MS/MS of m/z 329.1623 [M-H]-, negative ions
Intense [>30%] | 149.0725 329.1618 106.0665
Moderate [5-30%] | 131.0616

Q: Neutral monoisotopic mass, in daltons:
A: 330.1692
Q: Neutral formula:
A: C17H22N4O3
Q: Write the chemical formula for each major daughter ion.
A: 149.0725 C8H9N2O-; 131.0616 C8H7N2-; 106.0665 C7H8N-
Q: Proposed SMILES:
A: CCCc1noc(CCCC(=O)Nc2ccc(C(N)=O)c(C)c2)n1
Q: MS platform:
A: Bruker timsTOF Pro 2
Q: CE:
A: 20/40/60 eV combined
Q: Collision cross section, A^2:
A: 194.3
